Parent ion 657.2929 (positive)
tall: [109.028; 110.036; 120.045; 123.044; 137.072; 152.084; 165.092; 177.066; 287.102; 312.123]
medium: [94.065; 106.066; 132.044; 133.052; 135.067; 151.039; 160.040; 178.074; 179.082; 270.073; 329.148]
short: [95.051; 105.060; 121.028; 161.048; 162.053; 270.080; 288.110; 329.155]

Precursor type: [2M+H]+. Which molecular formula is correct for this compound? C18H20N2O4. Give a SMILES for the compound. c1(NC(=O)COc2ccc(OCCC)cc2)ccc(C(N)=O)cc1. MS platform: Bruker timsTOF Pro 2. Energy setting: 60 eV. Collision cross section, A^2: 254.1.
